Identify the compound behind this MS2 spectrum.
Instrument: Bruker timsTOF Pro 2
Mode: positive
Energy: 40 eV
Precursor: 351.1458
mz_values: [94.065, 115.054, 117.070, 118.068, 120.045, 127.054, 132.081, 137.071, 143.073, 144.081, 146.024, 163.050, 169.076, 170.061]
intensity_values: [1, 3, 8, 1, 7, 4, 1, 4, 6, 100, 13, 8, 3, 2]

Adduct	[M+H]+
Neutral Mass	350.1379
Precursor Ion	C19H19N4O3+
Formula	C19H18N4O3
Rdbe	13
Smiles	NC(=O)c1ccc(NC(=O)C(=O)NCCc2c[nH]c3ccccc23)cc1
